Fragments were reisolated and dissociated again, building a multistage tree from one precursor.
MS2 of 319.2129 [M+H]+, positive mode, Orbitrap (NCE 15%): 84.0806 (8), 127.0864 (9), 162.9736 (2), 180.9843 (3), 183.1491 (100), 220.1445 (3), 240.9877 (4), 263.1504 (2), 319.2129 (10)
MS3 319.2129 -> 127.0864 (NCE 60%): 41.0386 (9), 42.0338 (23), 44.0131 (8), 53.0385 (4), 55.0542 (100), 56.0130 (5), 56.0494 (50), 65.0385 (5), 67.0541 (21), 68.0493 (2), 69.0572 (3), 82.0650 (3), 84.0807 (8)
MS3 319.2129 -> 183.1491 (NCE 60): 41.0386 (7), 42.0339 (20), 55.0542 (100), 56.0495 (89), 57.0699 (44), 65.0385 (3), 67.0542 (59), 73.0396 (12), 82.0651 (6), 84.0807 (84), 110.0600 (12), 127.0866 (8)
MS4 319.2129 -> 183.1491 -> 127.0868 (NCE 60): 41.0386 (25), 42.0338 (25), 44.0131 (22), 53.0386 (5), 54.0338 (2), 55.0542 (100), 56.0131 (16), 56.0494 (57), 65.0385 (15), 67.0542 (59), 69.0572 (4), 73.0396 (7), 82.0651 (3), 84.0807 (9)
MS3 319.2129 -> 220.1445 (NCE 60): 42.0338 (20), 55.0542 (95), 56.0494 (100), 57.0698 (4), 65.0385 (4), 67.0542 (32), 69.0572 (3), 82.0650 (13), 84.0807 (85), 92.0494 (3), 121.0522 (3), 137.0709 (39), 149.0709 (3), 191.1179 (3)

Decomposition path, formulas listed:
C17H27N4O2+ -(C11H16N2O)-> C6H11N2O+
C17H27N4O2+ -(C7H8N2O)-> C10H19N2O+ -(C4H8)-> C6H11N2O+
C17H27N4O2+ -(C5H9NO)-> C12H18N3O+
FORMULA: C17H26N4O2
SMILES: CC(C)(C)NC(=O)N1CCC(COc2ccc(C3CC3)nn2)C1
